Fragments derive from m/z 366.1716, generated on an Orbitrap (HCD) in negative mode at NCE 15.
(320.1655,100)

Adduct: [M+HCOO]-
Neutral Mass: 321.1729
Candidate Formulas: C13H25ClFN5O (+0.7 ppm), C16H26F3NS (-1.3 ppm), C21H23NO2 (+1.6 ppm); 13 CHNOPSFCl formulas within 5 ppm
Formula: C21H23NO2
Fragments: 320.1655 C21H22NO2-
Neutral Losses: CH2O2 (formic acid from the adduct) to 320.1655
Groups: amide; ketone; benzene ring
Smiles: O=C(CCC1CCCC1)Nc1ccc(C(=O)c2ccccc2)cc1
Name: N-(4-benzoylphenyl)-3-cyclopentylpropanamide
